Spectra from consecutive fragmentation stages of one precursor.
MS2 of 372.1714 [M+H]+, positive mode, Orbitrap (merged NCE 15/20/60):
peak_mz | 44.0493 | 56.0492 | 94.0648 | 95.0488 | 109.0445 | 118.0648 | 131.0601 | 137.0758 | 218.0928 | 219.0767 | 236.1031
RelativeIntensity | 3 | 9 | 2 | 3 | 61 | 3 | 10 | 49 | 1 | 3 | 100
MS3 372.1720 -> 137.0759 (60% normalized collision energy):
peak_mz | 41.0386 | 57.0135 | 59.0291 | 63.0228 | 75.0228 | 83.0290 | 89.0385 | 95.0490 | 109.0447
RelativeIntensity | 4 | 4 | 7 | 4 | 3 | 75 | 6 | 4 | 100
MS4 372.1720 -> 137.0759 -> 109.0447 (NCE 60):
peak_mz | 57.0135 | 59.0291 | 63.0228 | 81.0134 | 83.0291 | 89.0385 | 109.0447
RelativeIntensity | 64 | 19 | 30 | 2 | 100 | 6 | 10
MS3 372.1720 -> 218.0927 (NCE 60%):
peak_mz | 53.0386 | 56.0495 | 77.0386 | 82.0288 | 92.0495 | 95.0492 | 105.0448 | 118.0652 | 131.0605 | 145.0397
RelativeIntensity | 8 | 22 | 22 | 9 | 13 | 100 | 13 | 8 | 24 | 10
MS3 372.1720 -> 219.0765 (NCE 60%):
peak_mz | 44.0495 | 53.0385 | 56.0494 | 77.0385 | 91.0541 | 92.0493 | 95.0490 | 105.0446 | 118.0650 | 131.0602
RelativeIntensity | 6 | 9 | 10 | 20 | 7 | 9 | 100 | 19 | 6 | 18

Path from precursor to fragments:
C20H23FN3O3+ -(C11H13N3O3)-> C9H10F+ -(C2H4)-> C7H6F+
C20H23FN3O3+ -(C9H11FO)-> C11H12N3O2+
C20H23FN3O3+ -(C9H12FN)-> C11H11N2O3+
Q: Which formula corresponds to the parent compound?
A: C20H22FN3O3
Q: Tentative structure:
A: CC(C)(NCC(O)Cn1c(-c2ccccc2)noc1=O)c1cccc(F)c1
